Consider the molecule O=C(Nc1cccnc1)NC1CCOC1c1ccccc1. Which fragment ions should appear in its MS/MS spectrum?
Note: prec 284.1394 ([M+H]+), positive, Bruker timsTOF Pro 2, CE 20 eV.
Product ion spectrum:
mz | Height | annotation
----- | ----- | -----
121.0400 | 999 | C6H5N2O+
284.1397 | 863 | C16H18N3O2+
164.1073 | 251 | C10H14NO+
95.0607 | 132 | C5H7N2+
147.0810 | 45 | C10H11O+
146.0968 | 25 | C10H12N+
CCS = 167.0
